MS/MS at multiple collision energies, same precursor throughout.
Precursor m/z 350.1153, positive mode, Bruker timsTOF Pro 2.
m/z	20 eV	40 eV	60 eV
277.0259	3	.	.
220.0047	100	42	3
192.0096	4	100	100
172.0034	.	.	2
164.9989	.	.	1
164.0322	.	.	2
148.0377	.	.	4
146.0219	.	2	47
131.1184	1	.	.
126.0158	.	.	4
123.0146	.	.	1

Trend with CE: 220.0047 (C8H5F3NOS+) dominant early, 192.0096 (C7H5F3NS+) dominant late.
Adduct	[M+H]+
Formula	C14H18F3N3O2S
Smiles	CC(C)(C)NC(=O)CNC(=O)CSc1ccc(C(F)(F)F)cn1
